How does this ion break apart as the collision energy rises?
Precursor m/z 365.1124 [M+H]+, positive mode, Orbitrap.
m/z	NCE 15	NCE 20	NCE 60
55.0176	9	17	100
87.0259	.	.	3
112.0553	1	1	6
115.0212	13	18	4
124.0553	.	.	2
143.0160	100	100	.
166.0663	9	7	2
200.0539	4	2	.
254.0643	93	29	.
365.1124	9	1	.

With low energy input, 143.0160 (C6H7O2S+) is the prominent product ion; with high energy input, 55.0176 (C3H3O+) is.
{"fragments": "254.0643 C12H13FNO2S+; 143.0160 C6H7O2S+; 115.0212 C5H7OS+; 55.0176 C3H3O+", "formula": "C18H18F2N2O2S", "smiles": "O=C(CCSCCC(=O)Nc1cccc(F)c1)Nc1cccc(F)c1"}
